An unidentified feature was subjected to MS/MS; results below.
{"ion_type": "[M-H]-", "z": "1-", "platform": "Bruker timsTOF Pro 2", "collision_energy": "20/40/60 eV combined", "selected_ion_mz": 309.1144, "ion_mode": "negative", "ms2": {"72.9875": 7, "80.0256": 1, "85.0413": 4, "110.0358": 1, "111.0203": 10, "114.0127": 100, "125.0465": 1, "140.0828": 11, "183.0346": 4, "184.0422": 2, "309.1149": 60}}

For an [M-H]- ion, the uncharged species has mass 309.1144 + 1.0073 = 310.1217 Da.
Formula: C12H18N6O2S, +1.6 ppm, RDBE 7 (one of 42 candidates at 10 ppm).
Fragments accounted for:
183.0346 C6H7N4OS-, loss of C6H10N2O
114.0127 C3H4N3S-, loss of C9H13N3O2
85.0413 C3H5N2O-, loss of C9H12N4OS
Everything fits 1-[1-(3-tert-butyl-1,2,4-oxadiazol-5-yl)ethyl]-3-(5-methyl-1,3,4-thiadiazol-2-yl)urea, C12H18N6O2S, SMILES Cc1nnc(NC(=O)NC(C)c2nc(C(C)(C)C)no2)s1.
